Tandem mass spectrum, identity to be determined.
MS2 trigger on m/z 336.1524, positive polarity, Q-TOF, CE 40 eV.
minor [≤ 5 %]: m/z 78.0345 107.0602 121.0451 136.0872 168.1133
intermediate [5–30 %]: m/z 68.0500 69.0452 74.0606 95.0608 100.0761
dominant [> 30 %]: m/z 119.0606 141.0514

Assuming [M+H]+, subtracting the adduct gives 336.1524 - 1.0073 = 335.1451 Da for the neutral.
Formula: C17H19F2N3O2, +1.8 ppm, RDBE 9 (one of 45 candidates at 10 ppm).
Assigned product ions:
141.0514 C8H7F2+, loss of C9H13N3O2
119.0606 C7H7N2+, loss of C10H13F2NO2
100.0761 C5H10NO+, loss of C12H10F2N2O
74.0606 C3H8NO+, loss of C14H12F2N2O
69.0452 C3H5N2+, loss of C14H15F2NO2
Proposed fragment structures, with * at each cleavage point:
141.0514 *CCc1cccc(F)c1F
100.0761 *C1CC(OC)CN1*
69.0452 *c1ncc[nH]1
The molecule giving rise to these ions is COC1CC(c2ncc[nH]2)N(C(=O)CCc2cccc(F)c2F)C1 (C17H19F2N3O2).
